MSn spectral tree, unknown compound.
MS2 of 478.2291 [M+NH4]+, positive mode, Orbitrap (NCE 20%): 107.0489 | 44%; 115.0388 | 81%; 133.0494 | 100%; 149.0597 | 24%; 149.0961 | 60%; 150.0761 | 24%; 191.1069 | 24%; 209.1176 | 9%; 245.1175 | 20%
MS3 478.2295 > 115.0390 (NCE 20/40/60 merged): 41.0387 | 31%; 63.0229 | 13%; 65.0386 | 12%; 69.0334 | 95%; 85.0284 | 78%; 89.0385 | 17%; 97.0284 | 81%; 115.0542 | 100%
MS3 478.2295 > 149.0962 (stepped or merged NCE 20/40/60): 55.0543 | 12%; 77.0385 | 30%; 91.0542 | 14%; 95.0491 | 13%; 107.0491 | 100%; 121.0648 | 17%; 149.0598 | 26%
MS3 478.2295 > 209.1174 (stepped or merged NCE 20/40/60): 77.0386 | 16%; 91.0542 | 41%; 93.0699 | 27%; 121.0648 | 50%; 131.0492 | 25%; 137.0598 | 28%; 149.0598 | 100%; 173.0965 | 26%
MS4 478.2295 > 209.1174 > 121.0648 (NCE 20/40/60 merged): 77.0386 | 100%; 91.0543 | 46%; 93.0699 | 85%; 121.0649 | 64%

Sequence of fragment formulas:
C21H36NO11+ -(C16H29NO8)-> C5H7O3+
C21H36NO11+ -(C11H23NO10)-> C10H13O+
C21H36NO11+ -(C9H19NO8)-> C12H17O3+ -(C4H8O2)-> C8H9O+
MolecularFormula: C21H32O11
How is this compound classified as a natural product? Shikimates and Phenylpropanoids / Phenylethanoids (C6-C2) / Phenylethanoids
SMILES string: CC(CCc1ccc(O)cc1)OC1OC(COC2OCC(O)(CO)C2O)C(O)C(O)C1O
Taxonomic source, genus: Betula
